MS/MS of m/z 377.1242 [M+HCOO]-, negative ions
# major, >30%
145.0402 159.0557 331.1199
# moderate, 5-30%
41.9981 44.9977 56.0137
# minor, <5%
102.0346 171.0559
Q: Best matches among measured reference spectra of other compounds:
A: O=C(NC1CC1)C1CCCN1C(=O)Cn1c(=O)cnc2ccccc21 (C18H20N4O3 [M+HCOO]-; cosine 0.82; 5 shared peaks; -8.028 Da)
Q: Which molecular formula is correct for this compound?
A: C19H16N4O2
Q: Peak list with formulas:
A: 331.1199 C19H15N4O2-; 171.0559 C10H7N2O-; 159.0557 C9H7N2O-; 145.0402 C8H5N2O-; 41.9981 CNO-
Q: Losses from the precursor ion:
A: CH2O2 (formic acid from the adduct) to 331.1199
Q: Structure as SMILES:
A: c1(-c2ccccc2)noc(CC(C)NC(=O)c2cccc(C#N)c2)n1
Q: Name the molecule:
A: 3-cyano-N-[1-(3-phenyl-1,2,4-oxadiazol-5-yl)propan-2-yl]benzamide
Q: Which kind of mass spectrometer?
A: Orbitrap ID-X
Q: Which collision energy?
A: NCE 15/20/60 merged
